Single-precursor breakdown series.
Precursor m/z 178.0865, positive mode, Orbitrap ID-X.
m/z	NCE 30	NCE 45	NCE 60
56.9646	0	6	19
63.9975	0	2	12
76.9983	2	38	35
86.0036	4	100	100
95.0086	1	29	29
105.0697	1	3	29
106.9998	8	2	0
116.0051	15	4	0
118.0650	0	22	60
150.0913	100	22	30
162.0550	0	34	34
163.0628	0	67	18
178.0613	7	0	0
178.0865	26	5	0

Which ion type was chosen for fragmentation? [M+H]+
Peak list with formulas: 163.0628 C9H9NO2+, 162.0550 C9H8NO2+, 150.0913 C9H12NO+, 118.0650 C8H8N+, 105.0697 C8H9+
Elemental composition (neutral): C10H11NO2
SMILES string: CN1CCc2ccc(C(=O)O)cc21
